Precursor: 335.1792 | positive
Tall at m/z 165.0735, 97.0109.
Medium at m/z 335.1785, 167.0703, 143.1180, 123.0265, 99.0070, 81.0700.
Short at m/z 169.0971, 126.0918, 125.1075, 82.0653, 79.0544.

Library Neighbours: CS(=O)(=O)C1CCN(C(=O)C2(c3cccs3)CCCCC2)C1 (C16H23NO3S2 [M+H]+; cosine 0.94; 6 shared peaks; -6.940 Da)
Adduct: [M+H]+
Candidate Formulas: C18H26N2O2S (+1.3 ppm), C15H24F6O (-3.6 ppm), C23H23FO (-4.1 ppm); 39 CHNOPSFCl formulas within 10 ppm
Formula: C18H26N2O2S
Precursor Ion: C18H27N2O2S+
Fragments: 165.0735 C10H13S+, 143.1180 C7H15N2O+, 126.0918 C7H12NO+, 125.1075 C7H13N2+, 123.0265 C7H7S+, 97.0109 C5H5S+, 81.0700 C6H9+
Smiles: NC(=O)CC1CCN(C(=O)C2(c3cccs3)CCCCC2)CC1
Name: 2-{1-[1-(thiophen-2-yl)cyclohexanecarbonyl]piperidin-4-yl}acetamide
Instrument: Bruker timsTOF Pro 2
Collision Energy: stepped 20/40/60 eV
Ccs: 176.0
